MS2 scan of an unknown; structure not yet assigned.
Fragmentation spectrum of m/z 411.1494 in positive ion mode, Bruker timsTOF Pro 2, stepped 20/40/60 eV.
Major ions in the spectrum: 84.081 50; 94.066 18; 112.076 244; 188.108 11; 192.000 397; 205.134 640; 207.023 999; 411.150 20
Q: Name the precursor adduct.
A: [M+H]+
Q: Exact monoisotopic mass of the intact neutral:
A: 410.1413
Q: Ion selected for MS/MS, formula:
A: C21H23N4O3S+
Q: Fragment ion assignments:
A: 205.134 C12H17N2O+; 192.000 C8H4N2O2S+; 112.076 C6H10NO+; 84.081 C5H10N+
Q: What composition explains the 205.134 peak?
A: C12H17N2O+
Q: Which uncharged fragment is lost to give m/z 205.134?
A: C9H6N2O2S
Q: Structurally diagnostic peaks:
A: 84.081 = tetrahydropyridinium (piperidine type)
Q: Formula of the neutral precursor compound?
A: C21H22N4O3S
Q: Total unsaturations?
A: 13
Q: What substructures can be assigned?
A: amide; methoxy; urea; benzene ring; piperidine; thiazole
Q: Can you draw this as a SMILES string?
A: COc1cccc2sc(NC(=O)N3CCC(C(=O)Nc4ccccc4)CC3)nc12
